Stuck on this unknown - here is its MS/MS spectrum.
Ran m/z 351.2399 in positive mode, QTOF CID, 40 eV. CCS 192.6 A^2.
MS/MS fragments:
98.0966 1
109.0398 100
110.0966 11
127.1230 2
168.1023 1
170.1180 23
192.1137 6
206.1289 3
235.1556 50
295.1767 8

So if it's [M+H]+, the molecule itself is 351.2399 - 1.0073 = 350.2326 Da.
Candidate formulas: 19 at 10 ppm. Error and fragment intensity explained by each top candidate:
C18H30N4O3 +2.4 ppm, 100%
C16H27FN8 -4.7 ppm, 88%
C23H30N2O -9.1 ppm, 56%
C15H32ClFN6 -9.9 ppm, 85%
With C18H30N4O3, the peak at m/z 170.1180 becomes C9H16NO2+; with C16H27FN8 it stays unassigned.
Fragments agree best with C18H30N4O3, which has 6 rings plus double bonds and a +2.4 ppm error.
Fragment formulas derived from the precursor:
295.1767 C14H23N4O3+, loss of butene (C4H8)
235.1556 C12H19N4O+, loss of C6H12O2
170.1180 C9H16NO2+, loss of C9H15N3O
110.0966 C7H12N+, loss of C11H19N3O3
109.0398 C5H5N2O+, loss of C13H26N2O2
Q: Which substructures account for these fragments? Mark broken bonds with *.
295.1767 *OC(=O)CCN1CCC(CNC(=O)c2cnn(C)c2)CC1
235.1556 *CN1CCC(CNC(=O)c2cnn(C)c2)CC1
109.0398 *C(=O)c1cnn(C)c1
The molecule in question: tert-butyl 3-(4-{[(1-methyl-1H-pyrazol-4-yl)formamido]methyl}piperidin-1-yl)propanoate (C18H30N4O3), SMILES Cn1cc(C(=O)NCC2CCN(CCC(=O)OC(C)(C)C)CC2)cn1.
